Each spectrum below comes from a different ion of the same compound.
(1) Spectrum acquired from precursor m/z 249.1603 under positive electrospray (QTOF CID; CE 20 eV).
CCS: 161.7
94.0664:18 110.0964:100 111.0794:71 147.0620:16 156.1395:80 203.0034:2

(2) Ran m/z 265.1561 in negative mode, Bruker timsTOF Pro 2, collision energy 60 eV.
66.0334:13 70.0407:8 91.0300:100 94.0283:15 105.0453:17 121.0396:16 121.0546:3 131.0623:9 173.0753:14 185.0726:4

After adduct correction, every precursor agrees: 266.1636 from 249.1603 as [M+H-H2O]+, 266.1634 from 265.1561 as [M-H]-.
FORMULA: C14H22N2O3
FRAGMENTS: from the [M-H]- precursor, 121.0396 C6H5N2O-, 105.0453 C6H5N2-, 94.0283 C5H4NO-, 91.0300 C5H3N2-, 66.0334 C4H4N-
SMILES: [nH]1cccc1C(=O)NCC1(O)CC(OCC)C1(C)C
NAME: N-[(3-ethoxy-1-hydroxy-2,2-dimethylcyclobutyl)methyl]-1H-pyrrole-2-carboxamide
